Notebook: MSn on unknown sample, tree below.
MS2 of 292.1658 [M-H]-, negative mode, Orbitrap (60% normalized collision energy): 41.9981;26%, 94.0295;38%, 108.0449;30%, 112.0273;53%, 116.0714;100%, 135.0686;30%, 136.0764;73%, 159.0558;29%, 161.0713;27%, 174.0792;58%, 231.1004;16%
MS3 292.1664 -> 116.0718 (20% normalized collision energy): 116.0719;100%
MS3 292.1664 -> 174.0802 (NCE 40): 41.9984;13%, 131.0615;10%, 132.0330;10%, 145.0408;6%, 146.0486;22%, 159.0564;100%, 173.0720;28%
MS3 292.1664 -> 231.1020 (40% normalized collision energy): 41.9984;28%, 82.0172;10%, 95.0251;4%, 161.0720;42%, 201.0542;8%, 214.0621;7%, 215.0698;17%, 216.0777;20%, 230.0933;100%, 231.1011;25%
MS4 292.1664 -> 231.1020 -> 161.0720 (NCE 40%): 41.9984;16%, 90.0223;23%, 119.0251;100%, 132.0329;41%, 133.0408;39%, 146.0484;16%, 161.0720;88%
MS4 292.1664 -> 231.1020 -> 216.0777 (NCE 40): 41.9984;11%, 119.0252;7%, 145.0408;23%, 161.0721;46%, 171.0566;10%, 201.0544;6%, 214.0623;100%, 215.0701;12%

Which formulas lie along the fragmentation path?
C15H22N3O3- -(C5H12NO2)-> C10H10N2O-
{"formula": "C15H23N3O3", "smiles": "CNC(=O)C(NC(=O)c1ccc(C(C)C)[nH]c1=O)C(C)C"}
